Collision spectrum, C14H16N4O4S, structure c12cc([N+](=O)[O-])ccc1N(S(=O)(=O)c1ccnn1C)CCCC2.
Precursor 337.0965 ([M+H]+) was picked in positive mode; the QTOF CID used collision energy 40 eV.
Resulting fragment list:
# Abundant (over 30%)
81.0448,82.0526,83.0604,130.0654,144.0811,145.0890,147.0229,191.0822,227.1426
# Less abundant (5 to 30%)
130.0200,162.0924,192.0894
